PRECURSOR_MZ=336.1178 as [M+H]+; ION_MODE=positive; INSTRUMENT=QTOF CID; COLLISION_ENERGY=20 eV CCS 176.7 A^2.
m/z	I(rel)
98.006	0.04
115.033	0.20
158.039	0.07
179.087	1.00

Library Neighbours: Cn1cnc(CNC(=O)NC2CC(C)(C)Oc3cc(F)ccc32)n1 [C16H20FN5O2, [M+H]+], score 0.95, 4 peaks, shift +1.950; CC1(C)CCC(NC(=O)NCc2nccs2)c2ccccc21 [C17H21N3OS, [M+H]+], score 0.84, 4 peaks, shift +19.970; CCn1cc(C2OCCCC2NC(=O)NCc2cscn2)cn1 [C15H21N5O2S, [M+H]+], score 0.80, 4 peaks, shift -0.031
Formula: C16H18FN3O2S
Smiles: CC1(C)CC(NC(=O)NCc2cscn2)c2ccc(F)cc2O1
